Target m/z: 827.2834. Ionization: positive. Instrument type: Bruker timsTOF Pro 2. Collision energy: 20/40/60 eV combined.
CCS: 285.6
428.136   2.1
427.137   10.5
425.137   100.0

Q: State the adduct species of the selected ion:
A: [2M+Na]+
Q: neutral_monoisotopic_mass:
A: 402.1474
Q: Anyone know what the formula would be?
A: C18H22N6O3S
